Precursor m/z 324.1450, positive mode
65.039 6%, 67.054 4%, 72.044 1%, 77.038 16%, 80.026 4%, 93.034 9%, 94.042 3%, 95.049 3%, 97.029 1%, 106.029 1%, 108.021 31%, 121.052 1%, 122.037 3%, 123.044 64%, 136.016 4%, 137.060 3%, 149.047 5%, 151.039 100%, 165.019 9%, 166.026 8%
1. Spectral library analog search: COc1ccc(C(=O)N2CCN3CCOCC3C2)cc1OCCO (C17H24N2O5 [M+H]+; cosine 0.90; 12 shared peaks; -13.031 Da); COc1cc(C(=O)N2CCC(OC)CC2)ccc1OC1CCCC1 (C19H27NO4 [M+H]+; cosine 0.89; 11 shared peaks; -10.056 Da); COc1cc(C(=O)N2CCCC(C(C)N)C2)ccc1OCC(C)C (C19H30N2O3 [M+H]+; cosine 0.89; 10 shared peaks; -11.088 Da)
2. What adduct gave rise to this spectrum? [M+H]+
3. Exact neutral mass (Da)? 323.1369
4. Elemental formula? C16H21NO6
5. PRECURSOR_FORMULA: C16H22NO6+
6. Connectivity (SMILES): CNC(=O)COc1ccc(C(=O)OCC2(C)COC2)cc1OC
7. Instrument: Bruker timsTOF Pro 2
8. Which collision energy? 60 eV
9. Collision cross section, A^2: 181.8
